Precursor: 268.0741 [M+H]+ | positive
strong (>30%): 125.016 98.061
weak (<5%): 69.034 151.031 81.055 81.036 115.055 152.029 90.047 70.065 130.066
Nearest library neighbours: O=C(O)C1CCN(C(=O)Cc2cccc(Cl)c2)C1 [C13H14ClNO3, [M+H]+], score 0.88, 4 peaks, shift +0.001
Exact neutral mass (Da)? 267.0662
Formula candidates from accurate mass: C14H9F4N (-1.1 ppm), C6H13F4N3O2S (+1.4 ppm), C13H14ClNO3 (+2.3 ppm), C9H7F2N7O (-4.5 ppm); 28 CHNOPSFCl formulas within 10 ppm
What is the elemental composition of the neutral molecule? C13H14ClNO3
Which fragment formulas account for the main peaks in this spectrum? 125.016 C7H6Cl+; 98.061 C5H8NO+
Compound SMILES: O=C(Cc1cccc(Cl)c1)NC1CC(C(=O)O)C1
Chemical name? (1s,3s)-3-[2-(3-chlorophenyl)acetamido]cyclobutane-1-carboxylic acid
Instrument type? Bruker timsTOF Pro 2
Energy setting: 40 eV
CCS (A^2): 163.0
